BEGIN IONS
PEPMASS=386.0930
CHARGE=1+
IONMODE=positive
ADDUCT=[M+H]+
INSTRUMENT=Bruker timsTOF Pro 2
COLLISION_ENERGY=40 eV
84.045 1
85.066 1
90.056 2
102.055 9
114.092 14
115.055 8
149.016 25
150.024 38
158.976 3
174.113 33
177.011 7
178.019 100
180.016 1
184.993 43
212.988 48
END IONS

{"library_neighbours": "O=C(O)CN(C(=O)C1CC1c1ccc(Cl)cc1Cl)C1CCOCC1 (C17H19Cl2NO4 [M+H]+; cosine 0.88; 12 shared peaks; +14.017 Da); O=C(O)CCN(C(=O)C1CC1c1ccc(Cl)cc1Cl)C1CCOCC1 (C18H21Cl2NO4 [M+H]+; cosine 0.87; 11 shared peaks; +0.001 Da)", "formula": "C18H21Cl2NO4", "precursor_ion": "C18H22Cl2NO4+", "rdbe": "8", "smiles": "O=C(O)CCN(C(=O)C1CC1c1cc(Cl)cc(Cl)c1)C1CCOCC1"}
